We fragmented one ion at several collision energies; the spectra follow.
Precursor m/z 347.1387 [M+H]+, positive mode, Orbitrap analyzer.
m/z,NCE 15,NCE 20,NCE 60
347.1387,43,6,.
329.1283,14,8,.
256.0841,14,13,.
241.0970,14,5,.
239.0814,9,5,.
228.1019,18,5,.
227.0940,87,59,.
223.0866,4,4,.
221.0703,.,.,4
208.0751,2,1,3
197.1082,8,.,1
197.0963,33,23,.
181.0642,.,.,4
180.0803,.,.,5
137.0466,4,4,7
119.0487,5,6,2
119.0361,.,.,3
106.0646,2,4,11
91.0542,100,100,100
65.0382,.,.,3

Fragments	329.1283 C21H17N2O2+, 256.0841 C14H12N2O3+, 241.0970 C14H13N2O2+, 106.0646 C7H8N+, 91.0542 C7H7+
Formula	C21H18N2O3
Smiles	O=C(O)c1ccccc1NN=Cc1ccccc1OCc1ccccc1
